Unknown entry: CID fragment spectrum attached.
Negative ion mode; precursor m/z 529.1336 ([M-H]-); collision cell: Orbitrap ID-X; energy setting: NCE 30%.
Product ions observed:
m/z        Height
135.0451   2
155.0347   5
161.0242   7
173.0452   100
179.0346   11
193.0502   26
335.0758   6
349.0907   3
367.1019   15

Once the [M-H]- adduct is accounted for, M = 529.1336 + 1.0073 = 530.1409 Da.
Q: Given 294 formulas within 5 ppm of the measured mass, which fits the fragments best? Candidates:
C19H23FN6O11 0.0 ppm, 100%
C23H18N10O6 -0.4 ppm, 100%
C21H26F4O11 -0.5 ppm, 100%
C26H26O12 -2.9 ppm, 98%
Rather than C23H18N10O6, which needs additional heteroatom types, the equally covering C26H26O12 is selected (-2.9 ppm, RDBE 14).
Can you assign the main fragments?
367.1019 C17H19O9-, loss of a caffeoyl unit (C9H6O3)
335.0758 C16H15O8-, loss of C10H10O4
193.0502 C10H9O4-, loss of C16H16O8
179.0346 C9H7O4-, loss of C17H18O8; caffeate
173.0452 C7H9O5-, loss of C19H16O7
161.0242 C9H5O3-, loss of C17H20O9
155.0347 C7H7O4-, loss of C19H18O8
Fragment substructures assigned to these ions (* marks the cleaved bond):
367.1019 *OC1CC(O)(C(=O)O)CC(O)C1OC(=O)C=Cc1ccc(OC)c(O)c1
335.0758 *C1C(O)CC(O)(C(=O)O)CC1OC(=O)C=Cc1ccc(O)c(O)c1
193.0502 *OC(=O)C=Cc1ccc(OC)c(O)c1
179.0346 *OC(=O)C=Cc1ccc(O)c(O)c1
What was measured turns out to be COc1ccc(C=CC(=O)OC2C(O)CC(O)(C(=O)O)CC2OC(=O)C=Cc2ccc(O)c(O)c2)cc1O, i.e. C26H26O12.
Stereo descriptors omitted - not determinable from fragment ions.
